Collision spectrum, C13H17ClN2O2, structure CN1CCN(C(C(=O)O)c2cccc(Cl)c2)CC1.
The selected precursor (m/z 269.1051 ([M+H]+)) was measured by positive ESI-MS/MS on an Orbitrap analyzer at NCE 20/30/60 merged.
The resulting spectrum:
# 30-100%
58.0650 [C3H8N+]; 100.0995 [C5H12N2+]; 269.1053 [C13H18ClN2O2+]
# 5-30%
99.0916 [C5H11N2+]; 101.1072 [C5H13N2+]; 125.0150 [C7H6Cl+]; 223.0999 [C12H16ClN2+]
# 0-5%
42.0337 [C2H4N+]; 70.0649 [C4H8N+]; 95.0488; 113.0149 [C6H6Cl+]; 180.0575 [C10H11ClN+]
